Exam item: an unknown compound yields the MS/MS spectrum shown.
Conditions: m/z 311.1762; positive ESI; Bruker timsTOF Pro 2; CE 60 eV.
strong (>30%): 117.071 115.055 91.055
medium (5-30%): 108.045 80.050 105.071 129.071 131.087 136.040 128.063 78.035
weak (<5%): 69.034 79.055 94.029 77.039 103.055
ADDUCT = [M+H]+
PRECURSOR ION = C19H23N2O2+
FRAGMENTS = 117.071 C9H9+, 115.055 C9H7+, 91.055 C7H7+
DIAGNOSTIC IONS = 91.055 = benzyl/tropylium
FORMULA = C19H22N2O2
RDBE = 10
NAME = 5-cyclopropyl-N-({6,7,8,9-tetrahydro-5H-benzo[7]annulen-7-yl}methyl)-1,3-oxazole-4-carboxamide
SMILES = O=C(NCC1CCc2ccccc2CC1)c1ncoc1C1CC1
